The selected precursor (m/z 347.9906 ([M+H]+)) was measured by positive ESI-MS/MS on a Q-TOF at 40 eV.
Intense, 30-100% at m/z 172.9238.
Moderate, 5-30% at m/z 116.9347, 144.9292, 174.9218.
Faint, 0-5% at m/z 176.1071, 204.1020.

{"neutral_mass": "346.9827", "precursor_ion": "C12H15BrNO4S+", "fragments": "172.9238 C5H2BrO2+; 144.9292 C4H2BrO+; 116.9347 C3H2Br+", "formula": "C12H14BrNO4S", "rdbe": "6", "groups": "amide; furan; aryl bromide", "name": "5-bromo-N-(1,1-dioxo-1lambda6-thiolan-3-yl)-N-(prop-2-en-1-yl)furan-3-carboxamide", "smiles": "C=CCN(C(=O)c1coc(Br)c1)C1CCS(=O)(=O)C1"}
